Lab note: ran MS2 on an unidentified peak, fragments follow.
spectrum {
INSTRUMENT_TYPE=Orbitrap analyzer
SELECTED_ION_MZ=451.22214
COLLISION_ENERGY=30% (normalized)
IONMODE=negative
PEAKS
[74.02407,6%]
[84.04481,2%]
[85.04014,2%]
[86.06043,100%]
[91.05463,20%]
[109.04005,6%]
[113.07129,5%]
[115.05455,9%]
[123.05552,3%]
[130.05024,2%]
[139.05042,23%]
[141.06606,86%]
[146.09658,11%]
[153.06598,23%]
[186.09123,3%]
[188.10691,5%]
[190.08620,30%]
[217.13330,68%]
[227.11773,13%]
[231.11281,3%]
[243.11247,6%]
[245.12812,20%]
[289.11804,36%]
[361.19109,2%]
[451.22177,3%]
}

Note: [M-H]- assumed; M = 451.22214 + 1.0073 = 452.2294 Da.
Within 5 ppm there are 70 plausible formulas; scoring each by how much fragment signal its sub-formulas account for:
C19H29FN8O4 -0.4 ppm, 100%
C20H33N6O4P -1.5 ppm, 100%
C26H32N2O5 -3.8 ppm, 100%
Candidate C26H32N2O5 preferred (-3.8 ppm, RDBE 12); candidates such as C19H29FN8O4 achieve the same coverage only with more heteroatom kinds.
Main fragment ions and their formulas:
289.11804 C15H17N2O4-, loss of C11H14O
245.12812 C14H17N2O2-, loss of C12H14O3
217.13330 C13H17N2O-, loss of C13H14O4
190.08620 C11H12NO2-, loss of C15H19NO3
153.06598 C7H9N2O2-, loss of C19H22O3
141.06606 C6H9N2O2-, loss of C20H22O3
139.05042 C6H7N2O2-, loss of C20H24O3
91.05463 C7H7-, loss of C19H24N2O5
86.06043 C4H8NO-, loss of C22H23NO4
Substructures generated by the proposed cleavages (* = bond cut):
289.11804 *C(=O)C(CCc1ccccc1)NC(C)C(=O)N(*)CC(=O)O
245.12812 *NC(C)C(=O)N(CC(*)=O)C1Cc2ccccc2C1
217.13330 *CN(C(=O)C(C)N*)C1Cc2ccccc2C1
190.08620 *N(CC(=O)O)C1Cc2ccccc2C1
The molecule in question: Delapril (C26H32N2O5), SMILES C(=O)(OCC)C(CCc1ccccc1)NC(C)C(=O)N(CC(=O)O)C1Cc2ccccc2C1.
Which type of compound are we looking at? Peptidomimetics / Peptoid-peptide hybrids
